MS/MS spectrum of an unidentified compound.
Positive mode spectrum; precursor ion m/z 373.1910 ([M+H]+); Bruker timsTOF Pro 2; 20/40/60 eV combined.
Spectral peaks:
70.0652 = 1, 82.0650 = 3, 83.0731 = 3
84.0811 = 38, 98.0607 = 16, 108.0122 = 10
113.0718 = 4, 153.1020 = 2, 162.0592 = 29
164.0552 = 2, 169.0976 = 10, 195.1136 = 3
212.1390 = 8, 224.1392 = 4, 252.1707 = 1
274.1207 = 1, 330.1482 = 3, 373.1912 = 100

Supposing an [M+H]+ ion, M works out to 373.1910 - 1.0073 = 372.1837 Da.
Mass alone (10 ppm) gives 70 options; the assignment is C16H28N4O4S, error +1.6 ppm, RDBE 5.
Diagnostic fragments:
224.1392 C11H18N3O2+, loss of C5H11NO2S
212.1390 C10H18N3O2+, loss of C6H11NO2S
169.0976 C8H13N2O2+, loss of C8H16N2O2S
162.0592 C6H12NO2S+, loss of C10H17N3O2
108.0122 C2H6NO2S+, loss of C14H23N3O2
98.0607 C5H8NO+, loss of C11H21N3O3S
84.0811 C5H10N+, loss of C11H19N3O4S; tetrahydropyridinium (piperidine type)
Fragment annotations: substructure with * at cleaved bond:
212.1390 *N1CCN(C(=O)C(=O)N2CCCC2)CC1
162.0592 *C1CCN(S(C)(=O)=O)CC1
98.0607 *C(=O)N1CCCC1
84.0811 *C1CCN(*)CC1
Our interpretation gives 1-[4-(1-methanesulfonylpiperidin-4-yl)piperazin-1-yl]-2-(pyrrolidin-1-yl)ethane-1,2-dione (C16H28N4O4S): CS(=O)(=O)N1CCC(N2CCN(C(=O)C(=O)N3CCCC3)CC2)CC1
